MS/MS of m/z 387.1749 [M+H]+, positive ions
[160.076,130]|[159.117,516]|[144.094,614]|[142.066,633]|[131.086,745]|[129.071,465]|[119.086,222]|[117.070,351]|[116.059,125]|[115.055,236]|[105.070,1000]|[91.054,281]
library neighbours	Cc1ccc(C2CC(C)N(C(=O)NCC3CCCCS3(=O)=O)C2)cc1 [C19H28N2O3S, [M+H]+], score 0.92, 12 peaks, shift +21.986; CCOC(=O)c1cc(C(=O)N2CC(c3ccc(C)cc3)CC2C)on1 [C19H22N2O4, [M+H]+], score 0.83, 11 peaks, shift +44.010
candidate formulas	C11H27N6O7P (-0.7 ppm), C16H29F2O6P (+1.7 ppm), C21H26N2O3S (+3.1 ppm), C19H28FO5P (+4.6 ppm), C15H26ClF3N4O2 (-5.2 ppm); 99 CHNOPSFCl formulas within 10 ppm
formula	C21H26N2O3S
smiles	Cc1ccc(C2CC(C)N(C(=O)NCc3ccccc3S(C)(=O)=O)C2)cc1
instrument	Bruker timsTOF Pro 2
collision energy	60 eV
ccs	197.4
